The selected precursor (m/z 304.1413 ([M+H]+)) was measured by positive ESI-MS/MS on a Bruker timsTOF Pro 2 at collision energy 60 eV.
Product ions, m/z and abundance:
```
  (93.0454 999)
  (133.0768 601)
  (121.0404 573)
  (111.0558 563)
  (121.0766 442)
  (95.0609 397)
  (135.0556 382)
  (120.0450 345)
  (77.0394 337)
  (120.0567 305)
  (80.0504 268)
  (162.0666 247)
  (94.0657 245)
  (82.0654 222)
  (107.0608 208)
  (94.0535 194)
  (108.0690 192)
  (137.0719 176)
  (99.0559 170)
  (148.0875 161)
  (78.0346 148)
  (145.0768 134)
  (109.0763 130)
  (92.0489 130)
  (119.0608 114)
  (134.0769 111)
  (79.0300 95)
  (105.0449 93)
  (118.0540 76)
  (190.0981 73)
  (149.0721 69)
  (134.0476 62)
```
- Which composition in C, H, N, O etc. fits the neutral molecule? C14H17N5O3
- Translate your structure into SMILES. Cc1ccc(C(=O)NC2COCC2Oc2cnn(C)c2)nn1
- Common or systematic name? 6-methyl-N-[(3S,4S)-4-[(1-methyl-1H-pyrazol-4-yl)oxy]oxolan-3-yl]pyridazine-3-carboxamide
